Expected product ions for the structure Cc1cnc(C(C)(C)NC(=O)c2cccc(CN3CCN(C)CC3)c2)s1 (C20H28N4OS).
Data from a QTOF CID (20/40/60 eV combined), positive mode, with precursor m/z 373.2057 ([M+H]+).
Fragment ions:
#	mz	RA	annotation
1	73.0112	6
2	119.0497	7	C8H7O+
3	134.0601	4	C8H8NO+
4	140.0531	100	C7H10NS+
5	234.1603	27	C13H20N3O+
6	373.2058	16	C20H29N4OS+
